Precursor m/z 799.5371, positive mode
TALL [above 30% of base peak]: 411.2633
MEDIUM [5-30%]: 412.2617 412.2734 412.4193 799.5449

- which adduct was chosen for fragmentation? [2M+Na]+
- What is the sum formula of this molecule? C23H36N2O3
- Identify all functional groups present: amide; tertiary amine; benzene ring
- Canonical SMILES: CC(Oc1cccc(C(C)(C)C)c1)C(=O)N1CCN(C)C2(CCOCC2)CC1
- Which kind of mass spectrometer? Bruker timsTOF Pro 2
- Which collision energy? 20 eV
- CCS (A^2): 291.8
